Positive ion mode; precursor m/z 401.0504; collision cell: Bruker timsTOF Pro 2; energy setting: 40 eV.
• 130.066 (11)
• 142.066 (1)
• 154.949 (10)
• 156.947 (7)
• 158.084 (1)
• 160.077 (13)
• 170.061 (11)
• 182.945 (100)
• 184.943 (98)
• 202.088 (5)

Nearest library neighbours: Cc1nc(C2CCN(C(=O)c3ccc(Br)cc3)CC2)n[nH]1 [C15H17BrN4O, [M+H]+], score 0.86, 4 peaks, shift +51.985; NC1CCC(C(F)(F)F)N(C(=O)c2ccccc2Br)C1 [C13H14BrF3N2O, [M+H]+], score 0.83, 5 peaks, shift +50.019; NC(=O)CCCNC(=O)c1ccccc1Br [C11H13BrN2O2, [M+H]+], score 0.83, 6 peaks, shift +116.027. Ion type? [M+H]+. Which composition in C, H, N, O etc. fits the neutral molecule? C19H17BrN2O3. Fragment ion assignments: 182.945 C7H4BrO+, 160.077 C10H10NO+, 130.066 C9H8N+. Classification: Benzenoids > Benzene and substituted derivatives. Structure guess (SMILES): COC(=O)C(Cc1c[nH]c2ccccc12)NC(=O)c1ccccc1Br.
